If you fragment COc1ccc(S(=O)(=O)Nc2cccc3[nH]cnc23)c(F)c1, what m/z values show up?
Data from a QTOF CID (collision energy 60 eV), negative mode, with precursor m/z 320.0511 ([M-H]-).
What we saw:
minor (up to 5%): 90.011 165.046 193.041
moderate (5 to 30%): 75.024 [C6H3-] 95.030 [C6H4F-] 110.017 194.048
major (over 30%): 105.034 [C7H5O-] 125.041 [C7H6FO-] 192.057 220.051
Ion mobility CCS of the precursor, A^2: 168.9
